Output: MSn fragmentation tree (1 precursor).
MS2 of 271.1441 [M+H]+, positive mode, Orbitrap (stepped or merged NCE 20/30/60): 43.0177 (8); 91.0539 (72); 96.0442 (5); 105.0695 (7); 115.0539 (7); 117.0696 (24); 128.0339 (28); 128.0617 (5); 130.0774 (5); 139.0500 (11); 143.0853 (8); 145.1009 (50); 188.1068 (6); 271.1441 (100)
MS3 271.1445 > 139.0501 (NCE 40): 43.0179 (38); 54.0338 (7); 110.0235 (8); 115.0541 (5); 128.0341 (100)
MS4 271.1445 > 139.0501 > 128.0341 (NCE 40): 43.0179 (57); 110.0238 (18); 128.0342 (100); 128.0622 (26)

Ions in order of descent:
C16H19N2O2+ -(C10H12)-> C6H7N2O2+
formula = C16H18N2O2
smiles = Cc1cc(C(=O)N2CCC(Cc3ccccc3)C2)no1
